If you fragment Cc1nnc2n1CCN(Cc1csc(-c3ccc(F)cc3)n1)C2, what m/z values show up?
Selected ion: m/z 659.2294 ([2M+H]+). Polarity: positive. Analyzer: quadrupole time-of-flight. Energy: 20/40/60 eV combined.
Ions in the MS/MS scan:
{330.1187/100% <C16H17FN5S+>, 192.0285/9% <C10H7FNS+>, 137.0826/5% <C6H9N4+>}
Collision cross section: 237.4
